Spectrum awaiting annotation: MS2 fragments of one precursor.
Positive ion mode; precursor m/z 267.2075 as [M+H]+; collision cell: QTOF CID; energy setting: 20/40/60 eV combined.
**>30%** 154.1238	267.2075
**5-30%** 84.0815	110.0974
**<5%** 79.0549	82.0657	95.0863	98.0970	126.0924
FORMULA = C15H26N2O2
SMILES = C1CCN(CC(=O)N2CCCCC2)C2CCOCC12
